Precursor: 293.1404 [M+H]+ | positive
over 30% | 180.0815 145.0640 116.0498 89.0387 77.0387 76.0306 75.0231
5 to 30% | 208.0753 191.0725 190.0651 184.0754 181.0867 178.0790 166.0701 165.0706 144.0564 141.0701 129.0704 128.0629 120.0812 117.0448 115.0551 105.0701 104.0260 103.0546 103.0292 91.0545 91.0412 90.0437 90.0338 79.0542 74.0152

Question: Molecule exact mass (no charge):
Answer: 292.1324
Question: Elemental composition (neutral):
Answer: C17H16N4O
Question: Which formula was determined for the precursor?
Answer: C17H17N4O+
Question: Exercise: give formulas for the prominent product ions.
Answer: 116.0498 C8H6N+, 89.0387 C7H5+, 77.0387 C6H5+, 76.0306 C6H4+, 75.0231 C6H3+
Question: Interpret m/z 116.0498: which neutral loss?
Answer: C9H11N3O
Question: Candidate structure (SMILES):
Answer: c1cc(C)c(NC(=O)c2cccc(-n3ccnn3)c2)cc1C
Question: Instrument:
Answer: Bruker timsTOF Pro 2
Question: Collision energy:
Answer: 60 eV
Question: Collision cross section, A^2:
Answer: 182.5
